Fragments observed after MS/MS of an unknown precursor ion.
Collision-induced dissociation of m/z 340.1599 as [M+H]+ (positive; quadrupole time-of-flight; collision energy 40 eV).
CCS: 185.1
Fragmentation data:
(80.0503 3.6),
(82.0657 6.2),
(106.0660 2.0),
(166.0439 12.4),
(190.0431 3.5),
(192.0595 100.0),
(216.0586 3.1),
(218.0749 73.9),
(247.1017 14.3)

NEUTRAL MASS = 339.1518
PRECURSOR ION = C18H22N5S+
FRAGMENTS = 247.1017 C12H15N4S+; 218.0749 C11H12N3S+; 192.0595 C9H10N3S+
FORMULA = C18H21N5S
RDBE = 11
GROUPS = tertiary amine; aniline nitrogen; pyridine; piperazine; thiophene; pyrimidine
SMILES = Cc1cc2c(N3CCN(CCc4ccccn4)CC3)ncnc2s1
